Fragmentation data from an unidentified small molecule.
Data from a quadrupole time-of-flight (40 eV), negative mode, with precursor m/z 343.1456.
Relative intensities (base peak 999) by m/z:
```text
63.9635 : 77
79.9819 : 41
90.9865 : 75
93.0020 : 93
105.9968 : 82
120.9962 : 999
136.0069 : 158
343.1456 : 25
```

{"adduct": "[M-H]-", "neutral_mass": "344.1518", "formula": "C14H24N4O4S", "rdbe": "5", "groups": "tertiary amine, sulfonamide, morpholine, pyrazole", "smiles": "CCN1CCOC(CNS(=O)(=O)C2COC2)C1c1ccnn1C", "name": "N-{[(2S,3S)-4-ethyl-3-(1-methyl-1H-pyrazol-5-yl)morpholin-2-yl]methyl}oxetane-3-sulfonamide"}
